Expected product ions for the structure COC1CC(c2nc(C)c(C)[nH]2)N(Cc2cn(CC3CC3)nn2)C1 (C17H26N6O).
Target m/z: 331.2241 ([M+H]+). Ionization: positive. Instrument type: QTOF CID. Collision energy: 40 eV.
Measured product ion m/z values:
Big peaks (> 30 %): 79.0548, 97.0769, 108.0814, 147.0925, 203.1297, 235.1563
Mid-size peaks (5–30 %): 80.0501, 81.0705, 93.0579, 100.0765, 135.0923, 136.0876
Collision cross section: 183.5
